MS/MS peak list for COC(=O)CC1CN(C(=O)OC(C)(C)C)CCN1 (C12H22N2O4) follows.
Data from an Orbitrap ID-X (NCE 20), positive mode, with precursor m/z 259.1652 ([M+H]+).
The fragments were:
s (above 30% of base peak): m/z 159.113 [C7H15N2O2+] / 203.103 [C8H15N2O4+]
m (5-30%): m/z 85.076 [C4H9N2+] / 57.070 [C4H9+] / 129.066 [C5H9N2O2+] / 99.044 [C5H7O2+]
w (below 5%): m/z 143.082 [C6H11N2O2+] / 127.087 [C6H11N2O+]
